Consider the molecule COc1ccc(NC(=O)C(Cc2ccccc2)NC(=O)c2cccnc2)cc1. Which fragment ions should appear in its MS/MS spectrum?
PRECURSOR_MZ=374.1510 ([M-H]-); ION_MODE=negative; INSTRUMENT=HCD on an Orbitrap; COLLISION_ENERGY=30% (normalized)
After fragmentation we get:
abundant (above 30% of base peak): 121.0397,237.0777,252.1011 | less abundant (5-30%): 41.9979,107.0367,251.0808,283.0940 | low abundance (below 5%): 374.1485
